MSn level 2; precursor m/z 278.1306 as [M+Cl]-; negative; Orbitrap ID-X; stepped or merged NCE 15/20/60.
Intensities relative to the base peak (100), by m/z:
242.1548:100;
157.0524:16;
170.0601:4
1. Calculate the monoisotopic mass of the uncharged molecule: 243.1623
2. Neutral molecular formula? C16H21NO
3. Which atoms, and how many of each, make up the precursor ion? C16H21ClNO-
4. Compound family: Organoheterocyclic compounds / Quinolines and derivatives
5. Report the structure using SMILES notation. CCCCCCCc1cc(=O)c2ccccc2[nH]1
6. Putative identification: 2-heptylquinolin-4(1H)-one
7. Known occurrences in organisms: Ruta graveolens, Pseudomonas aeruginosa
